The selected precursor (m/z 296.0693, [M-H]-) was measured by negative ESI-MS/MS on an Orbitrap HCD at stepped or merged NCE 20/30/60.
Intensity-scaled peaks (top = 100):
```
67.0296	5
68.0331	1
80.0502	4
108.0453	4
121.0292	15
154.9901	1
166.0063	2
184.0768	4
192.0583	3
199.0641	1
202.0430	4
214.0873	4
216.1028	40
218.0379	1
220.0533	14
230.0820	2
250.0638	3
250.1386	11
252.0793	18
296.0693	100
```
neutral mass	297.0768
formula	C14H16ClNO4
precursor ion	C14H15ClNO4-
fragments	252.0793 C13H15ClNO2-, 216.1028 C13H14NO2-, 121.0292 C7H5O2-
smiles	COC1CCN(C(=O)c2ccc(C(=O)O)cc2Cl)CC1
